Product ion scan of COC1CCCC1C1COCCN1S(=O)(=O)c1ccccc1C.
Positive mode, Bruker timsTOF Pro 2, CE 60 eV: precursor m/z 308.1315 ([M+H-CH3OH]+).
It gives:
# m/z,relative abundance,label
77.0400,9,C6H5+
79.0556,7,C6H7+
82.0663,2,C5H8N+
91.0551,100,C7H7+
94.0662,9,C6H8N+
108.0818,5,C7H10N+
110.0974,6,C7H12N+
152.1081,3,C9H14NO+
